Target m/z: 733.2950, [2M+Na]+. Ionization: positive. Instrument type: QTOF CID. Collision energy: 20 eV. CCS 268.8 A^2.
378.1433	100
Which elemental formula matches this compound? C19H21N3O4. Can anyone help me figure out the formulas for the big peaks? 378.1433 C19H21N3NaO4+. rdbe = 11.
